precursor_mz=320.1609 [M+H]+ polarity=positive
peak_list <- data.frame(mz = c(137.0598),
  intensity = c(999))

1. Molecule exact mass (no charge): 319.1532
2. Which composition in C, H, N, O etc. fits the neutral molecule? C16H21N3O4
3. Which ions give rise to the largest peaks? 137.0598 C8H9O2+
4. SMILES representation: c1(C)noc(CCCC(=O)N(C)Cc2ccc(OC)c(O)c2)n1
5. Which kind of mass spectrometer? Bruker timsTOF Pro 2
6. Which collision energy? 20 eV
7. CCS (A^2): 178.1
